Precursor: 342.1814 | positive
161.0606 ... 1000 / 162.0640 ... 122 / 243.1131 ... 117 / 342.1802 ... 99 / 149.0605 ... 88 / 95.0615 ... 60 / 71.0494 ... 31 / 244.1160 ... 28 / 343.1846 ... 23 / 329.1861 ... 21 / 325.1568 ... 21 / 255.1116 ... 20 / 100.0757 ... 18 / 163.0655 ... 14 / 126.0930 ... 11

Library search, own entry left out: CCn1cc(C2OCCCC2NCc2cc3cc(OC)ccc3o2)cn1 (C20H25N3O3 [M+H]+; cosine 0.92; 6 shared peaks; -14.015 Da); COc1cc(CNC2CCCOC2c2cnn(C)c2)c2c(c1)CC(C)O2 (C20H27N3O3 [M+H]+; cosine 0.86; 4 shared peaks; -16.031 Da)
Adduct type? [M+H]+
Predicted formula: C19H23N3O3
What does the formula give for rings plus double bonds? 10
Name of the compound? (2R,3S)-N-[(5-methoxy-1-benzofuran-2-yl)methyl]-2-(1-methyl-1H-pyrazol-4-yl)oxan-3-amine
Proposed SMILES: COc1ccc2oc(CNC3CCCOC3c3cnn(C)c3)cc2c1
Which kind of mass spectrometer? Bruker timsTOF Pro 2
Energy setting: 20 eV
CCS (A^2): 187.3
